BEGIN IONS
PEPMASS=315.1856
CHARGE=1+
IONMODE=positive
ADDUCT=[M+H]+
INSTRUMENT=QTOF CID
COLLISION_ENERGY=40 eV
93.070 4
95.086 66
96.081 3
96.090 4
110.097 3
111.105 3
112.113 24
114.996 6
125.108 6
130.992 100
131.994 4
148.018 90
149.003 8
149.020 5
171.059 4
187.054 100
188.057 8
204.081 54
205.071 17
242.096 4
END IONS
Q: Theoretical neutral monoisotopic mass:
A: 314.1776
Q: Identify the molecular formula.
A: C14H26N4O2S
Q: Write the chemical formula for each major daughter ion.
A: 187.054 C7H11N2O2S+, 130.992 C3H3N2O2S+, 95.086 C7H11+
Q: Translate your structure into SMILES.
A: CCC(C)n1cnc(S(=O)(=O)NC2CCCCC2CN)c1
